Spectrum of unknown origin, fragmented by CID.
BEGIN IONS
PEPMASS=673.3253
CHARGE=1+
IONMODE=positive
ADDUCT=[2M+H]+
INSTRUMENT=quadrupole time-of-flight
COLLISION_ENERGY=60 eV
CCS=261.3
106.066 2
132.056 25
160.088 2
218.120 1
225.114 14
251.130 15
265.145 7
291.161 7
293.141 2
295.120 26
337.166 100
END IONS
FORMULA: C19H20N4O2
SMILES: c1cc(Cc2nnc3ccccn23)ccc1NC(=O)C(C)OCC=C
